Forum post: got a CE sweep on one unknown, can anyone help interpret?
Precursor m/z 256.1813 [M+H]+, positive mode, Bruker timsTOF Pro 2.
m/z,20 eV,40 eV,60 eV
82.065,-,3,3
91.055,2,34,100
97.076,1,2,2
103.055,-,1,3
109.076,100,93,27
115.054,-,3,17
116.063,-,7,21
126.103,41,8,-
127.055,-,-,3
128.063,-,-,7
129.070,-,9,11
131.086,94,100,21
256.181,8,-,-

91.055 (C7H7+) becomes the base peak at high energy, while 109.076 (C6H9N2+) holds that role at low energy.
Peak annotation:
131.086 C10H11+; 129.070 C10H9+; 126.103 C6H12N3+; 116.063 C9H8+; 115.054 C9H7+; 109.076 C6H9N2+; 91.055 C7H7+
State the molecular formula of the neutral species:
C16H21N3
Compound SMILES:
Cc1n[nH]c(C)c1CNC1CCCc2ccccc21
